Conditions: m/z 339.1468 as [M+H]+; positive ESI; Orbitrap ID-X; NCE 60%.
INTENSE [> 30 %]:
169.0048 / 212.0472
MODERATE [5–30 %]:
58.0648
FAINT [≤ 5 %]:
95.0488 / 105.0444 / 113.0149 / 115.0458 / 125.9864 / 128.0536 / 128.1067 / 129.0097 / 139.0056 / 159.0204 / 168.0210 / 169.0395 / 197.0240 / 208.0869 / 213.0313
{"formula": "C17H23ClN2O3", "precursor_ion": "C17H24ClN2O3+", "smiles": "CCN1CCC2(CC1)OCCN2C(=O)c1ccc(OC)c(Cl)c1"}
